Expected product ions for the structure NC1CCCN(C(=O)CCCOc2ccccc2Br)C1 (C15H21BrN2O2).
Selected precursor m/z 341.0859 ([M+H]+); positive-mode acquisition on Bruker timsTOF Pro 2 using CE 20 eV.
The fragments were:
**30-100%** 84.081 [C5H10N+]; 169.134 [C9H17N2O+]; 341.086 [C15H22BrN2O2+]
**5-30%** 101.108 [C5H13N2+]; 324.059 [C15H19BrNO2+]
**0-5%** 152.108 [C9H14NO+]; 240.987 [C10H10BrO2+]
Collision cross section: 163.7
